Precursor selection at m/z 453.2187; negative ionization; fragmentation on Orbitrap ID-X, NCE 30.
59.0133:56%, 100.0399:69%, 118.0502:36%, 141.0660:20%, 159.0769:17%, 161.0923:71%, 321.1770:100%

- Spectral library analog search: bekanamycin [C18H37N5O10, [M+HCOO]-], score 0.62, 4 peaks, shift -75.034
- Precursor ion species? [M-H]-
- Which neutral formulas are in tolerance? C14H34N10O3S2 (+0.7 ppm), C24H33F3N2OS (-1.3 ppm), C20H40FN2O2PS2 (+1.5 ppm), C17H34N4O10 (-3.3 ppm); 73 CHNOPSFCl formulas within 5 ppm
- So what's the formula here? C17H34N4O10
- Fragment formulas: 321.1770 C12H25N4O6-, 161.0923 C6H13N2O3-, 100.0399 C4H6NO2-
- Neutral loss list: C5H8O4 (an anhydropentose) to 321.1770
- What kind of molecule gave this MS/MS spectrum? Carbohydrates and carbohydrate conjugates
- Natural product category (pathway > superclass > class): Carbohydrates; Polyols; Amino cyclitols
- Please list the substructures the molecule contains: alcohol, primary amine, glycoside
- Annotated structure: NCC1OC(OC2C(N)CC(N)C(O)C2OC2OC(CO)C(O)C2O)C(N)C(O)C1O
- Any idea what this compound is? ribostamycin
- Organism(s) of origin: Streptomyces ribosidificus, Streptomyces fradiae
